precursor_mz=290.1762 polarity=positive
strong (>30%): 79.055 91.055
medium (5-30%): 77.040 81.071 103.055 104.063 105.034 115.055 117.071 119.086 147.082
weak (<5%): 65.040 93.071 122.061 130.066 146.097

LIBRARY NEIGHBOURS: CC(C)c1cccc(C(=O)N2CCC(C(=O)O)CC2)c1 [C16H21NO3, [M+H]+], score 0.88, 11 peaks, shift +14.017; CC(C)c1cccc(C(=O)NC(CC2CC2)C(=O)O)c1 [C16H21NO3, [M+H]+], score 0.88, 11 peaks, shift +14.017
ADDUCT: [M+H]+
CANDIDATE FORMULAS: C14H24FNO4 (0.0 ppm), C10H23N7OS (+1.5 ppm), C17H23NO3 (+3.9 ppm), C15H25F2NS (+4.7 ppm), C14H27NO3S (-7.8 ppm); 12 CHNOPSFCl formulas within 10 ppm
FORMULA: C17H23NO3
RDBE: 7
GROUPS: carboxylic acid, amide, benzene ring
SMILES: CC(C)c1cccc(C(=O)NC2CCC(C(=O)O)CC2)c1
NAME: 4-[3-(propan-2-yl)benzamido]cyclohexane-1-carboxylic acid
INSTRUMENT: Bruker timsTOF Pro 2
COLLISION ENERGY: 60 eV
CCS: 175.1
